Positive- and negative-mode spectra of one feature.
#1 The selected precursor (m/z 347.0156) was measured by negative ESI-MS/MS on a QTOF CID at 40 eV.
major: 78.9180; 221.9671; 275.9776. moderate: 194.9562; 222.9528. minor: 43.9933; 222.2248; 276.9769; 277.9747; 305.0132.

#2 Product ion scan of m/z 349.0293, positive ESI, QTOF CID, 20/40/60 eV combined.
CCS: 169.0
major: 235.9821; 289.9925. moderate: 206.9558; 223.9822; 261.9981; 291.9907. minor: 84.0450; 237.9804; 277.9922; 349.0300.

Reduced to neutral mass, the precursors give 348.0229 from 347.0156 as [M-H]-, 348.0220 from 349.0293 as [M+H]+.
Which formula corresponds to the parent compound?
C14H13BrN4O2
Assigned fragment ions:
from the [M+H]+ precursor, 289.9925 C12H9BrN3O+, 261.9981 C11H9BrN3+, 235.9821 C9H7BrN3+, 223.9822 C8H7BrN3+, 206.9558 C8H4BrN2+
Inferred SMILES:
CC(=O)N1CC(C(=O)Nc2ccc3cc(Br)cnc3n2)C1
